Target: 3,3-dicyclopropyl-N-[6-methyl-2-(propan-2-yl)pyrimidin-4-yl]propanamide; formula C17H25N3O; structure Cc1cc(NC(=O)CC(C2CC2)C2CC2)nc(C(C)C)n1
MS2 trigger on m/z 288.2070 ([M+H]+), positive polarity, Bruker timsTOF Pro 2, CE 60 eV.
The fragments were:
152.1186	54	C8H14N3+
137.0949	62	C9H13O+
136.0873	100	C7H10N3+
109.0636	19	C7H9O+
91.0543	3	C7H7+
83.0603	18
82.0523	4
67.0543	4	C5H7+
